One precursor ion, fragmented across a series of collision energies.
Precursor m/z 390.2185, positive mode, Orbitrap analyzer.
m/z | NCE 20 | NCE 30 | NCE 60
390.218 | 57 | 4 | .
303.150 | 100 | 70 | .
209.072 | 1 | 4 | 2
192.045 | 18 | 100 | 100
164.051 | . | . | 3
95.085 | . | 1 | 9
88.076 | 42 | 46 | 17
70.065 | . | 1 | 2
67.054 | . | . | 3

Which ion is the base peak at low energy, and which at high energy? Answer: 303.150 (C17H20FN2O2+) and 192.045 (C10H7FNO2+), respectively.
ADDUCT: [M+H]+
FRAGMENTS: 303.150 C17H20FN2O2+, 192.045 C10H7FNO2+, 88.076 C4H10NO+
FORMULA: C21H28FN3O3
SMILES: O=C1CCc2cc(C(=O)NCC3(N4CCOCC4)CCCCC3)c(F)cc2N1
